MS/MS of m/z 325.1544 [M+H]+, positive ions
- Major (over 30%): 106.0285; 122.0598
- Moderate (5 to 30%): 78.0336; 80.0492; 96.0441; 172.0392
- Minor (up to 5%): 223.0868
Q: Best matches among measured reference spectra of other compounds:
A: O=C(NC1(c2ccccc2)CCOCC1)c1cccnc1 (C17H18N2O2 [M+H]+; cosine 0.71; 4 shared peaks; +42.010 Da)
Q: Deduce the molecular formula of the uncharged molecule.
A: C19H20N2O3
Q: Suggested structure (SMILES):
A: CCCCN1C(=O)C(O)(CC(=O)c2cccnc2)c2ccccc21
Q: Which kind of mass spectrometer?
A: Orbitrap ID-X
Q: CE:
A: NCE 60%
